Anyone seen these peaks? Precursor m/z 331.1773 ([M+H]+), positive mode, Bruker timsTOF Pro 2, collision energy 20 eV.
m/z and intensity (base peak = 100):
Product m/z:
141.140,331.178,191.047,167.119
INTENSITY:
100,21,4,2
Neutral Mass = 330.1692
Formula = C17H22N4O3
Smiles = C1CC2CCC(CN1C(=O)Nc1cc(-c3ccoc3C)on1)N2C
